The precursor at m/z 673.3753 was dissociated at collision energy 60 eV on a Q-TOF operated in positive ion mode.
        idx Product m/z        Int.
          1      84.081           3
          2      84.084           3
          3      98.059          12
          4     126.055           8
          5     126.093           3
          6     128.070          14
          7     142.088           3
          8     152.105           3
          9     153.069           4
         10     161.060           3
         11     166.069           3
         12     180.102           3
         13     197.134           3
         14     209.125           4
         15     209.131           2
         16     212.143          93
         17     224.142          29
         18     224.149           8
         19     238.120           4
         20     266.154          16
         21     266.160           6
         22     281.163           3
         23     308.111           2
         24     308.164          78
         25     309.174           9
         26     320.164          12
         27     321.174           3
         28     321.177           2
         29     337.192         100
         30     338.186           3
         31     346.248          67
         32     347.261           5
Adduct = [2M+H]+
Formula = C21H24N2O2
Fragments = 337.192 C21H25N2O2+, 308.164 C20H22NO2+, 266.154 C18H20NO+, 212.143 C15H18N+, 128.070 C6H10NO2+
Smiles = O=C1CCC(C(=O)N2CCC(c3cccc4ccccc34)CC2)CN1
